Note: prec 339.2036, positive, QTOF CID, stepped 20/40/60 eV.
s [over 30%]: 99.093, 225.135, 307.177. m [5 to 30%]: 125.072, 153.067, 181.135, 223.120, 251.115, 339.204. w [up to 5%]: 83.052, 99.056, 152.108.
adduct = [M+H]+
formula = C16H26N4O4
precursor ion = C16H27N4O4+
fragments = 307.177 C15H23N4O3+; 251.115 C11H15N4O3+; 225.135 C10H17N4O2+; 223.120 C10H15N4O2+; 181.135 C10H17N2O+; 153.067 C7H9N2O2+; 125.072 C6H9N2O+; 99.093 C5H11N2+
smiles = COC(C)(C)CC(=O)N1CCN(CC(=O)Nc2cc(C)on2)CC1
